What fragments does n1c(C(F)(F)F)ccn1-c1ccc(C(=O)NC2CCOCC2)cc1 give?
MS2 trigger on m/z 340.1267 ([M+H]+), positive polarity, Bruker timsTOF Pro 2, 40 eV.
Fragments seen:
STRONG [30-100%]	239.044 [C11H6F3N2O+]
MEDIUM [5-30%]	211.048 [C10H6F3N2+],191.043
WEAK [0-5%]	116.050 [C8H6N+],184.037
Collision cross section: 258.8
